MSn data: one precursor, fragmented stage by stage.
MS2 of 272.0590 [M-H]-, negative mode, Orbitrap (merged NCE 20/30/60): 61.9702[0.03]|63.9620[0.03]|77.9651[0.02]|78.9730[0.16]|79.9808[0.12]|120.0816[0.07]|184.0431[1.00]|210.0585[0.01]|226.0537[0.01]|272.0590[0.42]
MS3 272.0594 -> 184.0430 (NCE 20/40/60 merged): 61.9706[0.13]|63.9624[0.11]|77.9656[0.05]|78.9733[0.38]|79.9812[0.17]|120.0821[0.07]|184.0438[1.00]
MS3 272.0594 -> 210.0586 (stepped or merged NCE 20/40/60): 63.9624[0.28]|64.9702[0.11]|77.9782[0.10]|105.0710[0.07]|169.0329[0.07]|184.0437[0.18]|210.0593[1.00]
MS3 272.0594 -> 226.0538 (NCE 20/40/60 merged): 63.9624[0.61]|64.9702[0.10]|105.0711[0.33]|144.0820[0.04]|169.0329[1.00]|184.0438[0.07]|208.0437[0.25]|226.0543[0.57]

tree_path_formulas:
C11H14NO5S- -(C3H4O3)-> C8H10NO2S-
C11H14NO5S- -(CH2O3)-> C10H12NO2S-
C11H14NO5S- -(CH2O2)-> C10H12NO3S-
1. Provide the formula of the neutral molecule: C11H15NO5S
2. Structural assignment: Cc1ccc(S(=O)(=O)NCC(O)C(=O)O)c(C)c1
